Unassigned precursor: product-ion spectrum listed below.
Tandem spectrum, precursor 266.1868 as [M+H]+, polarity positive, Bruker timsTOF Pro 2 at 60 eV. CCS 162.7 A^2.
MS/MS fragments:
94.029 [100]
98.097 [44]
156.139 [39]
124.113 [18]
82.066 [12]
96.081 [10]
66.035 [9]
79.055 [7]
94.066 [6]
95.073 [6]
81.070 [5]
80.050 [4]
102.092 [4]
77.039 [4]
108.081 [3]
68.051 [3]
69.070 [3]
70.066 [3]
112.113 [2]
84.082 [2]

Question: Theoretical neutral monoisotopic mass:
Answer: 265.1790
Question: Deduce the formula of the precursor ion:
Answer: C14H24N3O2+
Question: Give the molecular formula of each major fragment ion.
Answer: 156.139 C9H18NO+; 124.113 C8H14N+; 98.097 C6H12N+; 94.029 C5H4NO+; 82.066 C5H8N+
Question: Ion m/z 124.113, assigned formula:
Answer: C8H14N+
Question: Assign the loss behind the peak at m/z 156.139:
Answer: C5H6N2O
Question: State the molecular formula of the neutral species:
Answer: C14H23N3O2
Question: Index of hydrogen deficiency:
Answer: 5
Question: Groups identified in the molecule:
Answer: amide, methoxy, tertiary amine, piperidine
Question: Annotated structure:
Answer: COCCN1CCC(CNC(=O)c2ccc[nH]2)CC1
